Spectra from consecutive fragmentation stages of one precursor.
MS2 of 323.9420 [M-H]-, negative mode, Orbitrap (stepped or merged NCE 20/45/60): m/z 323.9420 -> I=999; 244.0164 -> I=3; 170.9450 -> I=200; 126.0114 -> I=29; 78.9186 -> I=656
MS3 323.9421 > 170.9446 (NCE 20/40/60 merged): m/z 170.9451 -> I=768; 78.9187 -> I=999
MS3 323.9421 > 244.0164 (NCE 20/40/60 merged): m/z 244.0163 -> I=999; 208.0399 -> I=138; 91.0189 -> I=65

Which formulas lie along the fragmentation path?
C13H8BrClNO2- -(C7H4ClNO)-> C6H4BrO-
C13H8BrClNO2- -(BrH)-> C13H7ClNO2-
Formula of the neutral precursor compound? C13H9BrClNO2. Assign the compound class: Benzene and substituted derivatives / Anilides. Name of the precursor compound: 5-Bromo-4'-chlorosalicylanilide. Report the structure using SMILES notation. O=C(Nc1ccc(Cl)cc1)c1cc(Br)ccc1O.
